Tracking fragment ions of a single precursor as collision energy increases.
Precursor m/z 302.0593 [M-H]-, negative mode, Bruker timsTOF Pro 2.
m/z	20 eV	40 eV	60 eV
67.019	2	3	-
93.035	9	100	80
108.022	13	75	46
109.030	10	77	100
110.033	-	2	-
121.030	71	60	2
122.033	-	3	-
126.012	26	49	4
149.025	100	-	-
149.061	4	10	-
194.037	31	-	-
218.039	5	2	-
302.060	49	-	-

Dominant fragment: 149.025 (C8H5O3-) at low energy, 109.030 (C6H5O2-) at high energy.
FORMULA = C16H14ClNO3
SMILES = CC1Oc2ccccc2OC1C(=O)Nc1cccc(Cl)c1
